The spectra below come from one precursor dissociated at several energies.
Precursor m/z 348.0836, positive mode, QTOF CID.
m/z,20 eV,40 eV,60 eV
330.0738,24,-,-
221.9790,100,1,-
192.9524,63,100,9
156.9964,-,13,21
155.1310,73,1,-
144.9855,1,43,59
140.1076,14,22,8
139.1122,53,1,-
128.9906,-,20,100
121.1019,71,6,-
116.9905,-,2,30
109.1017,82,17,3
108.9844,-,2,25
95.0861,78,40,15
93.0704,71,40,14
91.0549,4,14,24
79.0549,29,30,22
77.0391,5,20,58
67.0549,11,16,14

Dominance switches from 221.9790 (C7H6ClFNO2S+) to 128.9906 (C6H3ClF+) across the collision energy range.
- Selected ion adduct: [M+H]+
- What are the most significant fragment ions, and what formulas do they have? 330.0738 C15H18ClFNO2S+, 221.9790 C7H6ClFNO2S+, 192.9524 C6H3ClFO2S+, 156.9964 C6H5O3S+, 155.1310 C9H17NO+, 140.1076 C8H14NO+, 139.1122 C9H15O+, 128.9906 C6H3ClF+
- Identify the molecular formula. C15H19ClFNO3S
- Annotated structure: O=S(=O)(NCC1CCOC2(CCC2)C1)c1ccc(Cl)cc1F
